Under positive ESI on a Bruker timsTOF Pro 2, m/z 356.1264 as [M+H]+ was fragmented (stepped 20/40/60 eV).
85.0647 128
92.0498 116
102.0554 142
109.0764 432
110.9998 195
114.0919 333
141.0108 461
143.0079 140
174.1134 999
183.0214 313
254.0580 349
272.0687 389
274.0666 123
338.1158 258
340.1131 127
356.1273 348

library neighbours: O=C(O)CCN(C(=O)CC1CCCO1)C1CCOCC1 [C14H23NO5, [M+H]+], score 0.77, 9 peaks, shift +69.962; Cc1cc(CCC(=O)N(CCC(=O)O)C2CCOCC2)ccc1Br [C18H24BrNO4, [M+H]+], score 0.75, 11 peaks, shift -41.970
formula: C17H22ClNO5
fragments: 338.1158 C17H21ClNO4+; 272.0687 C12H15ClNO4+; 254.0580 C12H13ClNO3+; 183.0214 C9H8ClO2+; 174.1134 C8H16NO3+; 141.0108 C7H6ClO+; 114.0919 C6H12NO+; 110.9998 C6H4Cl+
smiles: OC(=O)CCN(C(=O)CCOc1ccc(Cl)cc1)C1CCOCC1
